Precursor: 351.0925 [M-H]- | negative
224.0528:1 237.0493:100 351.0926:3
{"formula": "C18H16N4O2S", "fragments": "237.0493 C14H9N2S-", "groups": "amide; imide; urea; thioether; benzene ring", "smiles": "NC(=O)NC(=O)CCSc1nnc(-c2ccccc2)c2ccccc12", "instrument": "Bruker timsTOF Pro 2", "collision_energy": "20 eV", "ccs": "183.1"}
